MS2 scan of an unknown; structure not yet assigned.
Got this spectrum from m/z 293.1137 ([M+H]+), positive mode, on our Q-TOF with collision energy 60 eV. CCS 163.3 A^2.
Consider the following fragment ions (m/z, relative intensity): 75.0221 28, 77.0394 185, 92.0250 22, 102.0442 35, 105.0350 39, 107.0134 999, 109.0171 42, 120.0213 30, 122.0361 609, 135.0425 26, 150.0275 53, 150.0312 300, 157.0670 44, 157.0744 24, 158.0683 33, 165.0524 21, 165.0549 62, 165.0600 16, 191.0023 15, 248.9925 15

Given [M+H]+, one obtains M = 293.1137 - 1.0073 = 292.1064 Da.
35 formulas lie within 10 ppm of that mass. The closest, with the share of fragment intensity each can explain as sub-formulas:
C14H16N2O5 +1.7 ppm, 97%
C12H18F2N2O2S +2.5 ppm, 97%
C15H12N6O -2.9 ppm, 92%
C12H13FN6O2 -6.8 ppm, 97%
C13H17N4O2P -8.5 ppm, 96%
Fragment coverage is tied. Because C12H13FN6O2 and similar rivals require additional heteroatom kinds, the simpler C14H16N2O5 is chosen (+1.7 ppm; RDBE 8).
Can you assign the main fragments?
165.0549 C9H9O3+, loss of C5H8N2O2
150.0312 C8H6O3+, loss of C6H11N2O2
122.0361 C7H6O2+, loss of C7H11N2O3
120.0213 C7H4O2+, loss of C7H13N2O3
109.0171 C5H3NO2+, loss of C9H14NO3
105.0350 C7H5O+, loss of C7H12N2O4; benzoyl
102.0442 C3H6N2O2+, loss of C11H11O3
77.0394 C6H5+, loss of C8H12N2O5; phenyl
Product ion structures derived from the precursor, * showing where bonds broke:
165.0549 *C(=O)c1c(OC)cccc1OC
The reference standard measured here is N-(2,6-dioxopiperidin-3-yl)-2,6-dimethoxybenzamide, C14H16N2O5, COc1cccc(OC)c1C(=O)NC1CCC(=O)NC1=O.
